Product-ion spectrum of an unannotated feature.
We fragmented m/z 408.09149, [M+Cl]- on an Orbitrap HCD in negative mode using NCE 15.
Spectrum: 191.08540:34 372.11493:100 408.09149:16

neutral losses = ClH (hydrogen chloride) to 372.11493
formula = C16H24ClN3O3S
smiles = N1(C(=O)NCCc2ccc(Cl)cc2)CCCCC1CNS(C)(=O)=O
